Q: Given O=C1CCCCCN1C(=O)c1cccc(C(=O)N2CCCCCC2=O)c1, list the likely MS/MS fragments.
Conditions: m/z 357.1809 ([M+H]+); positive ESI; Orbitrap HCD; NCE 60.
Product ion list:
<mz_values>149.023 121.028 244.097 96.081 262.107 139.039 190.050 65.038 55.054</mz_values>
<intensity_values>100 7 6 5 3 3 2 2 2</intensity_values>
<annotation>"" "C7H5O2+" "C14H14NO3+" "C6H10N+" "" "" "C10H8NO3+" "C5H5+" "C4H7+"</annotation>
